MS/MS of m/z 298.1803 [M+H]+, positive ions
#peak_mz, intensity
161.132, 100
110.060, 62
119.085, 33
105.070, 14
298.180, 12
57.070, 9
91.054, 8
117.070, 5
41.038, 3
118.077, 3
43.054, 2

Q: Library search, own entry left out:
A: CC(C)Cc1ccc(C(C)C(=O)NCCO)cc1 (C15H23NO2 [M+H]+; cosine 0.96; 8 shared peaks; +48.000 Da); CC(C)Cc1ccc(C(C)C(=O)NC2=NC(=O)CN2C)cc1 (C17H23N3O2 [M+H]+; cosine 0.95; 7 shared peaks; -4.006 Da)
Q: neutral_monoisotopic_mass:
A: 297.1729
Q: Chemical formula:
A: C19H23NO2
Q: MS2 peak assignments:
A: 161.132 C12H17+; 119.085 C9H11+; 110.060 C6H8NO+; 105.070 C8H9+; 57.070 C4H9+
Q: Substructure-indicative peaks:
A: 91.054 = benzyl/tropylium, 57.070 = butyl cation
Q: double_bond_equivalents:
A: 9
Q: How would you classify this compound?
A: Monoterpenoids
Q: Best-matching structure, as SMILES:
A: CC(C)Cc1ccc(C(C)C(=O)OCc2ccccn2)cc1
Q: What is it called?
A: ibuprofen piconol
Q: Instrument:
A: Orbitrap ID-X
Q: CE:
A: NCE 20/30/60 merged
